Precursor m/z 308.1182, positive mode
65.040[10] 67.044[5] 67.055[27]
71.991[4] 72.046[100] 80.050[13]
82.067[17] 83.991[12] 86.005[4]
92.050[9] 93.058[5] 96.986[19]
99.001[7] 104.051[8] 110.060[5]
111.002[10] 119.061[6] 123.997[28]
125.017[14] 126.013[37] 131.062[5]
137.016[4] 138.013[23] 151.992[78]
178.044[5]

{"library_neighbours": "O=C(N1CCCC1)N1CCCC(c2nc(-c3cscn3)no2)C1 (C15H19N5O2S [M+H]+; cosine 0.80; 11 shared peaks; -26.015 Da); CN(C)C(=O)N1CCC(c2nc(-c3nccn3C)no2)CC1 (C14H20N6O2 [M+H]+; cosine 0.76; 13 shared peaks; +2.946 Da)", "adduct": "[M+H]+", "formula": "C13H17N5O2S", "name": "N,N-dimethyl-4-[3-(1,3-thiazol-4-yl)-1,2,4-oxadiazol-5-yl]piperidine-1-carboxamide", "smiles": "CN(C)C(=O)N1CCC(c2nc(-c3cscn3)no2)CC1", "instrument": "Bruker timsTOF Pro 2", "collision_energy": "60 eV", "ccs": "165.4"}
